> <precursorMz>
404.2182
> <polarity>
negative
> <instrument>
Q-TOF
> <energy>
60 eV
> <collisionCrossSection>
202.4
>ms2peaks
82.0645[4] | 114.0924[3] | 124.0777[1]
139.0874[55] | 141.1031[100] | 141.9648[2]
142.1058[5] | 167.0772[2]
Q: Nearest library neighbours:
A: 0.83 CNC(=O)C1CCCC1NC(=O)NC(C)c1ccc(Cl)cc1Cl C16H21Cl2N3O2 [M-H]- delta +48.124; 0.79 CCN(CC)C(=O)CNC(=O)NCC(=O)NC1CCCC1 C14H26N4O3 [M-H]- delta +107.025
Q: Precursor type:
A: [M+HCOO]-
Q: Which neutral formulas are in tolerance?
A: C13H26FN9O2 (+1.8 ppm), C20H29N3O3 (-2.5 ppm), C12H31ClFN7O2 (-3.3 ppm), C19H34ClNO3 (-7.6 ppm), C18H26FN7 (-9.4 ppm); 28 CHNOPSFCl formulas within 10 ppm
Q: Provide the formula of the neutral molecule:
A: C20H29N3O3
Q: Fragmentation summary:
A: 141.1031 C7H13N2O-; 139.0874 C7H11N2O-; 82.0645 C5H8N-
Q: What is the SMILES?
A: CNC(=O)C1CCCC1NC(=O)NCC1CCCc2cc(OC)ccc21
